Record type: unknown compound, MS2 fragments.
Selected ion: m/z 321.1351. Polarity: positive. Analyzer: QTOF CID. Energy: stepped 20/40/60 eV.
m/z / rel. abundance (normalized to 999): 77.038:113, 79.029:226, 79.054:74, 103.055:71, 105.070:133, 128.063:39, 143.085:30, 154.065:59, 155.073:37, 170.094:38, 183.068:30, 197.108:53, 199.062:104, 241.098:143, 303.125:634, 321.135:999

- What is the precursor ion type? [M+H]+
- Which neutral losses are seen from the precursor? H2O (water) to 303.125
- Composition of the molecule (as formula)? C18H16N4O2
- So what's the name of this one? N-[2-(2,3-dimethylphenoxy)pyridin-3-yl]pyrazine-2-carboxamide
- Predicted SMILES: Cc1cccc(Oc2ncccc2NC(=O)c2cnccn2)c1C
